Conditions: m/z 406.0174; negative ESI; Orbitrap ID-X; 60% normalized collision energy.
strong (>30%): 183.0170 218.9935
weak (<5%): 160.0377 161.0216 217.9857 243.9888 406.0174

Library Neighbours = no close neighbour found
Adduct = [M-H]-
Neutral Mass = 407.0260
Formula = C16H8ClF6N3O
Smiles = O=C(Nc1ccc(C(F)(F)F)cc1)c1cc(Cl)cc2[nH]c(C(F)(F)F)nc12
